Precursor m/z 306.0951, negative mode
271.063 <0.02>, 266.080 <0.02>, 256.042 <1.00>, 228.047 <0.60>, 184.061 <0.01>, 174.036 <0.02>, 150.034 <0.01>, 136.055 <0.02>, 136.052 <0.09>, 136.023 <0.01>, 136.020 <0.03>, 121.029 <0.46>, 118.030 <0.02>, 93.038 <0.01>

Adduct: [M-H]-
Formula: C16H15F2NO3
Precursor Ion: C16H14F2NO3-
Smiles: COc1ccc(CC(=O)Nc2ccc(F)cc2F)cc1OC
Instrument: Bruker timsTOF Pro 2
Collision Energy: 40 eV
Ccs: 172.4
